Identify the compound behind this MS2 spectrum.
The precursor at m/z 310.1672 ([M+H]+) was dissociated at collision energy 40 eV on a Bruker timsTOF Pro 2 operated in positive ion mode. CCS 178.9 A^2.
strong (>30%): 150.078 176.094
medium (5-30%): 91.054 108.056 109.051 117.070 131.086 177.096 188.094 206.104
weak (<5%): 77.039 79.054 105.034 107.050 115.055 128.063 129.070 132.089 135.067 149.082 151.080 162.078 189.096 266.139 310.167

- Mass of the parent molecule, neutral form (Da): 309.1590
- Give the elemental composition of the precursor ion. C17H20N5O+
- Determine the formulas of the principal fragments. 188.094 C9H10N5+, 176.094 C8H10N5+, 150.078 C6H8N5+
- The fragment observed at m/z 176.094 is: C8H10N5+
- What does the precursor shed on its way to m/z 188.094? C8H10O
- Key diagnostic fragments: 91.054 = benzyl/tropylium
- Formula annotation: C17H19N5O
- Unsaturation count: 11
- What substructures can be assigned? benzene ring, pyrimidine
- What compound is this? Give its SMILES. Cc1cc(NC2CCOC(c3ccccc3)C2)n2ncnc2n1
